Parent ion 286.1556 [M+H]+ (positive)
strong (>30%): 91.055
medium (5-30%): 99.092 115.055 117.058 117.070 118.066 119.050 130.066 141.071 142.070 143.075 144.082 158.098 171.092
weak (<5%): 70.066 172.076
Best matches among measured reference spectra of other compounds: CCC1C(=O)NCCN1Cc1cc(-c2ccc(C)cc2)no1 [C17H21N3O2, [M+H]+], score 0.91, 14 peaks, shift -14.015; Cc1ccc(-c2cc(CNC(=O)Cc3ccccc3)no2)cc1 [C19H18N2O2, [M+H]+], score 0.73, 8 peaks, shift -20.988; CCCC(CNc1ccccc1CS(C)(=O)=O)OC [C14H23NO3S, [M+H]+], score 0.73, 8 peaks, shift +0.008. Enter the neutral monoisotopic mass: 285.1477. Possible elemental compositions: C8H21ClFN7O (+1.1 ppm), C16H19N3O2 (+2.1 ppm), C14H24NO3P (-3.7 ppm), C11H19F4N3O (+6.7 ppm), C9H24FN5S2 (+9.1 ppm); 21 CHNOPSFCl formulas within 10 ppm. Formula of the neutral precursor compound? C16H19N3O2. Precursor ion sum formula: C16H20N3O2+. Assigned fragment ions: 144.082 C10H10N+, 118.066 C8H8N+, 91.055 C7H7+. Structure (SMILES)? Cc1ccc(-c2cc(CN3CCNC(=O)C3C)on2)cc1. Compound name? 3-methyl-4-{[3-(4-methylphenyl)-1,2-oxazol-5-yl]methyl}piperazin-2-one. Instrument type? Bruker timsTOF Pro 2. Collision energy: 60 eV. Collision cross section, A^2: 176.5.
